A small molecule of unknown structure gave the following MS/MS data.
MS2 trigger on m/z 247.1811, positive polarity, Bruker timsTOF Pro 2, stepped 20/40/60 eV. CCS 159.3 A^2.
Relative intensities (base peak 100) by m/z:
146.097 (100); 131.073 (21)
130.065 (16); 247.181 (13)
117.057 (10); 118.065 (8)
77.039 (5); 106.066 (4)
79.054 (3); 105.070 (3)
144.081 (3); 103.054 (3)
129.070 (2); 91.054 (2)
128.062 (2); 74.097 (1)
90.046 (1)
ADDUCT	[M+H]+
FORMULA	C15H22N2O
GROUPS	amide; aniline nitrogen; benzene ring
SMILES	CCC(C)NC(=O)C1CC(C)Nc2ccccc21
